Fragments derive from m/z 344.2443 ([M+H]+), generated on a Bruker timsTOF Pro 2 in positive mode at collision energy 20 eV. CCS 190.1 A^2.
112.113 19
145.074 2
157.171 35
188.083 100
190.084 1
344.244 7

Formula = C19H29N5O
Fragments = 188.083 C10H10N3O+, 157.171 C9H21N2+, 112.113 C7H14N+
Smiles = CN(C)CCC1CCN(C(=O)NCc2nc3ccccc3n2C)CC1
